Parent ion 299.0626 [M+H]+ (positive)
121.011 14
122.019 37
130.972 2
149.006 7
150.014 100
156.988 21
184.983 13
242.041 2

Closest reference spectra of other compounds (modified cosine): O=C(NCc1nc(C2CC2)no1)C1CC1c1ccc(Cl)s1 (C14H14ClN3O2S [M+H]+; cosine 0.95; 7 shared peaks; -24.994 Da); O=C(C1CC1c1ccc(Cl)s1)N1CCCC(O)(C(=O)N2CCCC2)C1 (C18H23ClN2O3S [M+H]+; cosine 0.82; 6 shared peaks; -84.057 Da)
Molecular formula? C13H15ClN2O2S
Precursor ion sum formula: C13H16ClN2O2S+
Annotate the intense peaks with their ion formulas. 184.983 C8H6ClOS+, 156.988 C7H6ClS+, 149.006 C8H5OS+, 122.019 C7H6S+, 121.011 C7H5S+
Double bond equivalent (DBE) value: 7
Assigned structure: O=C1CN(C(=O)C2CC2c2ccc(Cl)s2)CCCN1
MS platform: Bruker timsTOF Pro 2
Energy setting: 40 eV
CCS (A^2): 167.7
